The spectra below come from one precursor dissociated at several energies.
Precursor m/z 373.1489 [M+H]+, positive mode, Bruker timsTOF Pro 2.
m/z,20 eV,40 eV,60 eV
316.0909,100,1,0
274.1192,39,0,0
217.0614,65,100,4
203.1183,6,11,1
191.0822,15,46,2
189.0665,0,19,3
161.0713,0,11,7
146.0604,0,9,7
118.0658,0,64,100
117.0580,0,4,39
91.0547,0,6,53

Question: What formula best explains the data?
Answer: C16H19F3N4O3
Question: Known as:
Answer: N-cyclopropyl-4-methyl-3-[(2-oxo-2-{[(2,2,2-trifluoroethyl)carbamoyl]amino}ethyl)amino]benzamide
Question: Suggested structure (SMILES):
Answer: Cc1ccc(C(=O)NC2CC2)cc1NCC(=O)NC(=O)NCC(F)(F)F
